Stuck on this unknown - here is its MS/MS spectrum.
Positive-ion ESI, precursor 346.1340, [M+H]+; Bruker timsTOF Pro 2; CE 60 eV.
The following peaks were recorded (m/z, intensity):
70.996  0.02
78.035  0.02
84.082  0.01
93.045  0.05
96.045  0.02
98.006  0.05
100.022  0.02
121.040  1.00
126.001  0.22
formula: C16H19N5O2S
name: 4-(4-methyl-1,3-thiazole-5-amido)-N-(pyridin-4-yl)piperidine-1-carboxamide
smiles: Cc1ncsc1C(=O)NC1CCN(C(=O)Nc2ccncc2)CC1
